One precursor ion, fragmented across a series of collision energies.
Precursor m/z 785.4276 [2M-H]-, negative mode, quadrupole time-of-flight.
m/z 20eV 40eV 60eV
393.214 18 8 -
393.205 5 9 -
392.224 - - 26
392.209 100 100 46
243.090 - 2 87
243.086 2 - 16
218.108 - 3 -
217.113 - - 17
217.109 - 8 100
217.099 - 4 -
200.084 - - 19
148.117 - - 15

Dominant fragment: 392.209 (C22H26N5O2-) at low energy, 217.109 (C11H13N4O-) at high energy.
{"fragments": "392.209 C22H26N5O2-; 243.090 C12H11N4O2-; 217.109 C11H13N4O-; 200.084 C11H10N3O-", "formula": "C22H27N5O2", "smiles": "CCc1cccc(CC)c1NC(=O)CCc1c(C)nc2c(C(N)=O)cnn2c1C"}
